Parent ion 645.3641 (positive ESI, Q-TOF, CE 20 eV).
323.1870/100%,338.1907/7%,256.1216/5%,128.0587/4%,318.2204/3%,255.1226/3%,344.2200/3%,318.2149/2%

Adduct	[2M+H]+
Formula	C19H22N4O
Smiles	CC(C1CC1)n1cc(NC(=O)N2C3CCC2c2ccccc23)cn1
